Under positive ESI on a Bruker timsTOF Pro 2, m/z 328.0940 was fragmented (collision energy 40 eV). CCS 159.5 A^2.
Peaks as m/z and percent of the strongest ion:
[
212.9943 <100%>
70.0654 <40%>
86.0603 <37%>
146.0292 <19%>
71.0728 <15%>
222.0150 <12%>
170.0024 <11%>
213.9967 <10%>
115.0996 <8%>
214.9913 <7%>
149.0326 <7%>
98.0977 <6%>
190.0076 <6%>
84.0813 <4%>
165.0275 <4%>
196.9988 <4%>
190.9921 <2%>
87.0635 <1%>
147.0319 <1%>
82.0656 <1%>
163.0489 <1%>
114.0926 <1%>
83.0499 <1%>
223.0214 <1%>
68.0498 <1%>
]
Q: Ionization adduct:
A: [M+H]+
Q: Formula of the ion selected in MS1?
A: C11H17F3N3O3S+
Q: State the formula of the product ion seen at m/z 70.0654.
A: C4H8N+
Q: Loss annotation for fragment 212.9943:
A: C6H13NO
Q: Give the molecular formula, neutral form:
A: C11H16F3N3O3S
Q: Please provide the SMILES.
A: CC1CN(S(=O)(=O)c2cn(C)nc2C(F)(F)F)CCCO1
